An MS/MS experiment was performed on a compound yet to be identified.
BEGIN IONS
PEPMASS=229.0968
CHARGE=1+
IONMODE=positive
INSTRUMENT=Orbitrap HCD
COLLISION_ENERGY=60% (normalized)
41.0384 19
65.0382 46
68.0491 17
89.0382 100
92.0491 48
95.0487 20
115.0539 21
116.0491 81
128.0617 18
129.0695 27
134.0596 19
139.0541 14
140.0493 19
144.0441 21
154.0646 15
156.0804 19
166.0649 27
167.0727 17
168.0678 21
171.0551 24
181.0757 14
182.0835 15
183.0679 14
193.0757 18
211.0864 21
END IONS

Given [M+H]+, one obtains M = 229.0968 - 1.0073 = 228.0895 Da.
Considering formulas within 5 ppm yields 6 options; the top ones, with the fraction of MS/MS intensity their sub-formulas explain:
C13H12N2O2 -1.6 ppm, 97%
C8H13ClN6 +2.2 ppm, 41%
C5H14ClFN6O -2.8 ppm, 42%
m/z 166.0649 fits C13H12N2O2 (as C12H8N+) and rules out C5H14ClFN6O.
Fragment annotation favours C13H12N2O2, with a -1.6 ppm error and RDBE of 9.
My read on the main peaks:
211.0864 C13H11N2O+, loss of water (H2O)
171.0551 C10H7N2O+, loss of C3H6O
168.0678 C11H8N2+, loss of C2H5O2
166.0649 C12H8N+, loss of CH5NO2
140.0493 C10H6N+, loss of C3H7NO2
95.0487 C6H7O+, loss of C7H6N2O
92.0491 C6H6N+, loss of C7H7NO2
89.0382 C7H5+, loss of C6H8N2O2
41.0384 C3H5+, loss of C10H8N2O2
Our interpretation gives 2-(3-cyclopropyl-1H-pyrazol-1-yl)benzoic acid (C13H12N2O2): O=C(O)c1ccccc1-n1ccc(C2CC2)n1
